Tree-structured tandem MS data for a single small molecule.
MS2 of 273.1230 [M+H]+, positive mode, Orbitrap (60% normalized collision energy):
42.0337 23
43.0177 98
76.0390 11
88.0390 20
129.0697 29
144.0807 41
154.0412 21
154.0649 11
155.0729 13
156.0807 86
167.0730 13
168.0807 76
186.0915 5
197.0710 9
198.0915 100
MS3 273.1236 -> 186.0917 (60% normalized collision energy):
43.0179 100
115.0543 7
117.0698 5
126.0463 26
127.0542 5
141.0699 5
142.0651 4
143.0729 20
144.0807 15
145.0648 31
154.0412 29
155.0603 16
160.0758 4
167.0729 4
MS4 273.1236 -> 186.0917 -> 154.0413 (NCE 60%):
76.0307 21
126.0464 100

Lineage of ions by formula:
C15H17N2O3+ -(C3H5NO2)-> C12H12NO+ -(CH6N)-> C11H6O+
{"formula": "C15H16N2O3", "smiles": "CC(=O)c1ccc2cc(NCC(N)C(=O)O)ccc2c1", "name": "L-ANAP"}
